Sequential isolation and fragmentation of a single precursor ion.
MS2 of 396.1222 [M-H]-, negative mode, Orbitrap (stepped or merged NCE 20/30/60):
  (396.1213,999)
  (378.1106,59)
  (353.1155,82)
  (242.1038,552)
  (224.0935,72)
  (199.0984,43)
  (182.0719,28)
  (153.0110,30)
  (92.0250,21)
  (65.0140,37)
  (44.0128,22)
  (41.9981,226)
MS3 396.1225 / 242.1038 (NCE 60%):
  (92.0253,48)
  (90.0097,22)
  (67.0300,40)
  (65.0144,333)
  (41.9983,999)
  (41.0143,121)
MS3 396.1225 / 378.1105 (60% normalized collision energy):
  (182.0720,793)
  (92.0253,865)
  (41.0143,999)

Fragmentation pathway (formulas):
C20H19ClN5O2-, minus C8H7ClO gives C12H12N5O-
C20H19ClN5O2-, minus H2O gives C20H17ClN5O-
1. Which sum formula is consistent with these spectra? C20H20ClN5O2
2. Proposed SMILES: NC(=O)c1cnc(NCCc2ccc(O)c(Cl)c2)nc1NCc1ccccc1
